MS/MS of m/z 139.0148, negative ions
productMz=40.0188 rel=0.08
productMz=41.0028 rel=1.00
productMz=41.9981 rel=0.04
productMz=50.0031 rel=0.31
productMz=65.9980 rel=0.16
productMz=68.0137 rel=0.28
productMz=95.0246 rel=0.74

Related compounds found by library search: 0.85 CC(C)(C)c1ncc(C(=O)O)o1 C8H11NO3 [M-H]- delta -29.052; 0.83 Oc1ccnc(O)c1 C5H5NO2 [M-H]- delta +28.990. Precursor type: [M-H]-. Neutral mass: 140.0222. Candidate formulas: C3H6F2N2S (+0.7 ppm), C5H4N2O3 (-0.8 ppm). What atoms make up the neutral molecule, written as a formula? C5H4N2O3. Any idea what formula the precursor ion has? C5H3N2O3-. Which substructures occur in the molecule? carboxylic acid. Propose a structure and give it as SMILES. c1[nH]ncc(=O)c1C(=O)O. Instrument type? Orbitrap ID-X. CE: NCE 60%.
